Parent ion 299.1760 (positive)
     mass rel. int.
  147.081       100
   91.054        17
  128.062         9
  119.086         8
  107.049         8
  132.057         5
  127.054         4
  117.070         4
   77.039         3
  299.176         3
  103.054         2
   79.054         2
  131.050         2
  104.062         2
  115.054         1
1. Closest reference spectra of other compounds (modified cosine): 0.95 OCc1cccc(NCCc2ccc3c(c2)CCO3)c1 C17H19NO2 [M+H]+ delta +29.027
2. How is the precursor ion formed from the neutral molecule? [M+H]+
3. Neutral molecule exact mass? 298.1681
4. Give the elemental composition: C18H22N2O2
5. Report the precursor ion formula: C18H23N2O2+
6. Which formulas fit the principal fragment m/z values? 147.081 C10H11O+; 128.062 C10H8+; 91.054 C7H7+
7. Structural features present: amide; nitrile; benzene ring
8. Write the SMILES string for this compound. N#CC1(C(=O)NCCc2ccc3c(c2)CCO3)CCCCC1
9. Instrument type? Bruker timsTOF Pro 2
10. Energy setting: stepped 20/40/60 eV
11. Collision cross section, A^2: 172.6
